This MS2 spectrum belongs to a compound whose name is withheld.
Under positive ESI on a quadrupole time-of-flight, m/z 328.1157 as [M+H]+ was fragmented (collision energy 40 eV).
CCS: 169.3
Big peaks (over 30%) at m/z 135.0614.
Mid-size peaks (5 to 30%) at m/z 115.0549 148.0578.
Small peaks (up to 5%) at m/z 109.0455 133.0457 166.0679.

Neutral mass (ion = [M+H]+): 328.1157 - 1.0073 = 327.1084 Da.
Mass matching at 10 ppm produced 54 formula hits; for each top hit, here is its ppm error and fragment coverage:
C16H16F3NO3 +0.6 ppm, 100%
C12H15F2N7S +2.0 ppm, 100%
C11H14FN7O4 -2.2 ppm, 100%
C13H17F4NO4 -2.9 ppm, 100%
Fragment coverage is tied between C16H16F3NO3 and C12H15F2N7S; the assignment is C16H16F3NO3 (+0.6 ppm, RDBE 8).
Interpreting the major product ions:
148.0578 C6H8F2NO+, loss of C10H9FO2
135.0614 C6H9F2O+, loss of C10H8FNO2
133.0457 C6H7F2O+, loss of C10H10FNO2
115.0549 C6H8FO+, loss of C10H9F2NO2
The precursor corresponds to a C16H16F3NO3 species with structure O=C(O)C1CN(C(=O)C2CCc3cc(F)ccc32)CC1C(F)F.
